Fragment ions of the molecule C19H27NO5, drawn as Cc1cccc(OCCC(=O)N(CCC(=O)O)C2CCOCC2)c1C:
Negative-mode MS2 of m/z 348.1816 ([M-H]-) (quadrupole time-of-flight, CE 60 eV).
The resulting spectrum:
<mzs>119.051 121.066 154.088</mzs>
<intensities>9.1 100.0 78.0</intensities>
